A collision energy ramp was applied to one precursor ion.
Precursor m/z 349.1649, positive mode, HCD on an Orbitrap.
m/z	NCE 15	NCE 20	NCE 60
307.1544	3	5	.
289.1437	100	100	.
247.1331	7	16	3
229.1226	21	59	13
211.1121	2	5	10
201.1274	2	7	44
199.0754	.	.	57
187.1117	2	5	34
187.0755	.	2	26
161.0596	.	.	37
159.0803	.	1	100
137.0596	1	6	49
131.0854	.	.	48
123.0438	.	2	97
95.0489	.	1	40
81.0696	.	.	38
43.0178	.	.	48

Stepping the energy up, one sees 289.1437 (C17H21O4+) lose its lead to 159.0803 (C11H11O+).
Question: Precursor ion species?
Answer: [M+H]+
Question: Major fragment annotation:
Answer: 289.1437 C17H21O4+; 247.1331 C15H19O3+; 229.1226 C15H17O2+; 201.1274 C14H17O+; 199.0754 C13H11O2+; 187.1117 C13H15O+; 187.0755 C12H11O2+; 161.0596 C10H9O2+
Question: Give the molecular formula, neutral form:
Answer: C19H24O6
Question: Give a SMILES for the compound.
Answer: CC(=O)OC1CCC(C)C2(C)C(OC(C)=O)c3c(C)coc3C(=O)C12
